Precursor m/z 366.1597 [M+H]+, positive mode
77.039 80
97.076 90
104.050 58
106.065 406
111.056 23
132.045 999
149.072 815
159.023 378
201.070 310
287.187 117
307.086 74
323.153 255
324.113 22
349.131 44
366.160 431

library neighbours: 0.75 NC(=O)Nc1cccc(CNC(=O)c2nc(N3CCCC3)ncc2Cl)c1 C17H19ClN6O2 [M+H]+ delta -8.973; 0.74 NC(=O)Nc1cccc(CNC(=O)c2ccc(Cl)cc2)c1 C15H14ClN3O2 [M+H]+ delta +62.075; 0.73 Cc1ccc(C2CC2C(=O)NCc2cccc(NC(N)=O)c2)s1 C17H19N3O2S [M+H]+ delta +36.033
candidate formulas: C16H23N5O3S (+0.7 ppm), C22H24NO2P (-5.6 ppm), C12H24F4N3O3P (+9.0 ppm); 72 CHNOPSFCl formulas within 10 ppm
formula: C16H23N5O3S
precursor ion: C16H24N5O3S+
fragments: 323.153 C15H23N4O2S+; 307.086 C13H15N4O3S+; 149.072 C8H9N2O+; 132.045 C8H6NO+; 106.065 C7H8N+; 104.050 C7H6N+; 97.076 C5H9N2+; 77.039 C6H5+
diagnostic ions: 77.039 = phenyl
name: (3-{[3,5-dimethyl-1-(propan-2-yl)-1H-pyrazole-4-sulfonamido]methyl}phenyl)urea
smiles: Cc1nn(C(C)C)c(C)c1S(=O)(=O)NCc1cccc(NC(N)=O)c1
instrument: Bruker timsTOF Pro 2
collision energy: stepped 20/40/60 eV
ccs: 175.1
